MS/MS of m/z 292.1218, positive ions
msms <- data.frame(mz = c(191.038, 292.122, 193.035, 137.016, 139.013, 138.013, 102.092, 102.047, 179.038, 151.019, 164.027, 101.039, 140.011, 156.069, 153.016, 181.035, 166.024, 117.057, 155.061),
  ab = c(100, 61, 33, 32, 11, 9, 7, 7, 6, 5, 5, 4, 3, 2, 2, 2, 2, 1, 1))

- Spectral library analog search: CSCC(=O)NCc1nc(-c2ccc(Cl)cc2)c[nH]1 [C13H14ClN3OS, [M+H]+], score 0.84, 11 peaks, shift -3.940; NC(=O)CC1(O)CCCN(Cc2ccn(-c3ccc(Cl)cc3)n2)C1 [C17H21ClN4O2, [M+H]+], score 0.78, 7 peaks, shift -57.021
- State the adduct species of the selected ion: [M+H]+
- Which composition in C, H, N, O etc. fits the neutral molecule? C15H18ClN3O
- Determine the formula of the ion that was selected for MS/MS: C15H19ClN3O+
- What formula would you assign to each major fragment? 191.038 C10H8ClN2+, 179.038 C9H8ClN2+, 102.092 C5H12NO+
- Loss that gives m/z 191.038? C5H11NO
- Enter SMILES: [nH]1cc(-c2ccc(Cl)cc2)nc1CNC(=O)C(C)(C)C
- Which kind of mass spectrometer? Bruker timsTOF Pro 2
- CE: 20/40/60 eV combined
- CCS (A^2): 175.2
